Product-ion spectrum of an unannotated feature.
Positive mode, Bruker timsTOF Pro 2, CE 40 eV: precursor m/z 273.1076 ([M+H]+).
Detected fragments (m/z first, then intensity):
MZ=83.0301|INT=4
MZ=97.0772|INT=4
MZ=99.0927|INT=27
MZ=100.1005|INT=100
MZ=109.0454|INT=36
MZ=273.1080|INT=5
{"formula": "C12H17FN2O2S", "rdbe": "5", "smiles": "Cc1cc(S(=O)(=O)N2CCN(C)CC2)ccc1F"}
